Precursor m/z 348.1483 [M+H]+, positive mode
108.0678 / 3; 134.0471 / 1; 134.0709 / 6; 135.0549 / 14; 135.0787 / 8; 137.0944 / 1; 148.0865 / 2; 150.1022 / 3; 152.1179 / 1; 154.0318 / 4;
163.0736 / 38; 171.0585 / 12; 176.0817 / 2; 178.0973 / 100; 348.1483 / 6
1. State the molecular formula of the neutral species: C16H21N5O2S
2. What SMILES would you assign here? Cc1ccc(NC(=O)NCc2nc3c(s2)COCC3)c(N(C)C)n1
3. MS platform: Orbitrap ID-X
4. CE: stepped or merged NCE 15/20/60
